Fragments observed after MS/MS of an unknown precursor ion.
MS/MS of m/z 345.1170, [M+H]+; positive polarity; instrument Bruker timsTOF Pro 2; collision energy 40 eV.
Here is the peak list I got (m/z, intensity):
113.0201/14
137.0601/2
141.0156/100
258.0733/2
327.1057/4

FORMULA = C17H14F2N4O2
SMILES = C(=O)(Nc1cccc(OCCn2cncn2)c1)c1cc(F)cc(F)c1
